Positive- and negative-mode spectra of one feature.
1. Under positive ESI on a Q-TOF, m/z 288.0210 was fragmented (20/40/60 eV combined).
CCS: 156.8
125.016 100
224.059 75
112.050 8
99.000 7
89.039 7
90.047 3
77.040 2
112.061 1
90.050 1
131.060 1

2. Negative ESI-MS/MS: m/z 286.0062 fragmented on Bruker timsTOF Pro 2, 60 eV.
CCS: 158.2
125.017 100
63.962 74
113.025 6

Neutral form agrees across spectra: 287.0137 from 288.0210 as [M+H]+, 287.0135 from 286.0062 as [M-H]-.
Question: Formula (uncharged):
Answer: C10H10ClN3O3S
Question: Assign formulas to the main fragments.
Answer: from the [M+H]+ precursor, 90.047 C7H6+, 89.039 C7H5+
Question: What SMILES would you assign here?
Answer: Cn1c(O)nnc1S(=O)(=O)Cc1ccc(Cl)cc1
Question: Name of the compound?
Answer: 5-[(4-chlorophenyl)methanesulfonyl]-4-methyl-4H-1,2,4-triazol-3-ol
